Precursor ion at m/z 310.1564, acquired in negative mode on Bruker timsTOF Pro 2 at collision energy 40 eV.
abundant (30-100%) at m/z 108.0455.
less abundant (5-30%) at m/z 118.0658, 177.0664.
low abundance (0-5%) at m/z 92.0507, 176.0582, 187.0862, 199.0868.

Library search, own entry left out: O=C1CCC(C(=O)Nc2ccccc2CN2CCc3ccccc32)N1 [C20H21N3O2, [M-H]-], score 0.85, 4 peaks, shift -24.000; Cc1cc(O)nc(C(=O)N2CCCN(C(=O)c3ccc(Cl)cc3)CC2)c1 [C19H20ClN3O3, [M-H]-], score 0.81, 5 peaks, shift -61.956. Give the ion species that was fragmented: [M-H]-. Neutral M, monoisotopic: 311.1634. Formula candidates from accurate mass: C18H21N3O2 (+1.0 ppm), C15H22FN3O3 (-2.7 ppm), C12H23F2N3O4 (-6.4 ppm), C12H26ClN3O4 (+8.0 ppm); 26 CHNOPSFCl formulas within 10 ppm. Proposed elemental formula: C18H21N3O2. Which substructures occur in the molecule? amide; aniline nitrogen; benzene ring; pyridine. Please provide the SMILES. Cc1cc(O)nc(C(=O)N2CCCN(c3ccccc3)CC2)c1.
